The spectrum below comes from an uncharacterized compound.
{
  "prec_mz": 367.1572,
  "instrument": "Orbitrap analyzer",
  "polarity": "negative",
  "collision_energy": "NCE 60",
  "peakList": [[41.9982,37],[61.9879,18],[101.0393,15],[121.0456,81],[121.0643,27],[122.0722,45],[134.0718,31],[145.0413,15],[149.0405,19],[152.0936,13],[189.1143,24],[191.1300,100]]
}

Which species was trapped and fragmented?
[M-H]-
Anyone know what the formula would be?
C20H21FN4O2
What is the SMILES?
Cc1c(C(=O)N2CCCC(c3n[nH]c(C4CC4)n3)C2)oc2ccc(F)cc12
